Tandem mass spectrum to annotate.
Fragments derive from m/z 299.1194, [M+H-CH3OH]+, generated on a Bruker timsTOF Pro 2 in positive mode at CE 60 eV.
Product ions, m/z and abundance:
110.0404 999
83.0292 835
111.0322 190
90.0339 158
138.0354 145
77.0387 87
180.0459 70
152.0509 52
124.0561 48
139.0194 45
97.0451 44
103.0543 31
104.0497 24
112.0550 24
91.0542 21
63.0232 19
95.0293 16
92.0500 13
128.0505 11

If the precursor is [M+H-CH3OH]+, then M = 299.1194 + 31.0189 = 330.1383 Da.
Mass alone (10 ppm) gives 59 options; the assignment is C18H19FN2O3, error +1.1 ppm, RDBE 10.
Fragment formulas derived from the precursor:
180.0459 C9H7FNO2+, loss of C8H9N
138.0354 C7H5FNO+, loss of C10H11NO
110.0404 C6H5FN+, loss of C11H11NO2
90.0339 C6H4N+, loss of C11H12FNO2
77.0387 C6H5+, loss of C11H11FN2O2; phenyl
Proposed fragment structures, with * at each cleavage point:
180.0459 *C(=O)c1cc(NC(C)=O)ccc1F
110.0404 *Nc1ccc(F)c(*)c1
90.0339 *Nc1cccc(*)c1
77.0387 *c1cccc(*)c1
Compound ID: 5-acetamido-2-fluoro-N-[3-(1-methoxyethyl)phenyl]benzamide; molecular formula C18H19FN2O3; SMILES COC(C)c1cccc(NC(=O)c2cc(NC(C)=O)ccc2F)c1
